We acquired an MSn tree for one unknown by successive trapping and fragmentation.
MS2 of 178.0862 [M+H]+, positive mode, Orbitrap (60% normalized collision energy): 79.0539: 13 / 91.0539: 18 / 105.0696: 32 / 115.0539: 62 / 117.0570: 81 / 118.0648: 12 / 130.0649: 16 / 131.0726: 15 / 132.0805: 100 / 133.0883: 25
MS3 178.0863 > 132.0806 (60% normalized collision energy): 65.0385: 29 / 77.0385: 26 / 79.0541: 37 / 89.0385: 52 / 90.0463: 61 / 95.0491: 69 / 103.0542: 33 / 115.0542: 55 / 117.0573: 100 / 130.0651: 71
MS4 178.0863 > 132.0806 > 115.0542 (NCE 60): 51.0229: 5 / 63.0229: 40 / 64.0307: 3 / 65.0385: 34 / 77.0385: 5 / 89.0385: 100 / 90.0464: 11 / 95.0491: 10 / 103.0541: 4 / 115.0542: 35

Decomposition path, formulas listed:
C10H12NO2+ -(CH2O2)-> C9H10N+ -(H3N)-> C9H7+
formula	C10H11NO2
smiles	O=C(O)Cc1ccc2c(c1)NCC2
